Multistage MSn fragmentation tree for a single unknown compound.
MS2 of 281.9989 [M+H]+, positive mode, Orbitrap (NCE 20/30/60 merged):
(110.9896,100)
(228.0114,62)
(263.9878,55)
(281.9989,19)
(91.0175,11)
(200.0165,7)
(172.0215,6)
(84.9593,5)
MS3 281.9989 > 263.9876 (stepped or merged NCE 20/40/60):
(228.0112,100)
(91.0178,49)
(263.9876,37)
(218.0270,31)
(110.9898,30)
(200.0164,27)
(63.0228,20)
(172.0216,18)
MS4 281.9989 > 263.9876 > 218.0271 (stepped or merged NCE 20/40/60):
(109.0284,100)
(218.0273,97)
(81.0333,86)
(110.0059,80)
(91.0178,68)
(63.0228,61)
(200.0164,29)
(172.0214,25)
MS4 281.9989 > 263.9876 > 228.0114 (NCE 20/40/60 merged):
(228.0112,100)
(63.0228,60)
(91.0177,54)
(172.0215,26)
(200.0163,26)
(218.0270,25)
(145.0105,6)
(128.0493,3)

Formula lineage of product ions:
C12H9ClNO3S+ -(H2O)-> C12H7ClNO2S+ -(ClH)-> C12H6NO2S+
FORMULA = C12H8ClNO3S
SMILES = c1(NC(=O)c2cccs2)cc(C(=O)O)ccc1Cl
NAME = 4-chloro-3-(thiophene-2-amido)benzoic acid
